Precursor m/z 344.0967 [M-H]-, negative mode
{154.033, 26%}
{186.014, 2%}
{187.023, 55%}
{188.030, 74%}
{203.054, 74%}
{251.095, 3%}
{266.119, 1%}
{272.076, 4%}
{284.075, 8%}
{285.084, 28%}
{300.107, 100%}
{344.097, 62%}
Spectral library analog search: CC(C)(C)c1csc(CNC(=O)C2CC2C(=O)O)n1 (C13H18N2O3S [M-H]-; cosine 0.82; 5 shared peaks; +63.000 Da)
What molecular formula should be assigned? C18H19NO4S
Formula, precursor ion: C18H18NO4S-
Peak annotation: 300.107 C17H18NO2S-; 285.084 C16H15NO2S-; 203.054 C12H11OS-; 188.030 C11H8OS-; 187.023 C11H7OS-
Moieties: carboxylic acid, amide, methoxy, benzene ring, pyrrolidine, thiophene
Structure, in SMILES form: COc1ccc(-c2cc(C(=O)N3CCCC3C(=O)O)sc2C)cc1
Which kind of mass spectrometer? Bruker timsTOF Pro 2
Which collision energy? 20/40/60 eV combined
Collision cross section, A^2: 188.9
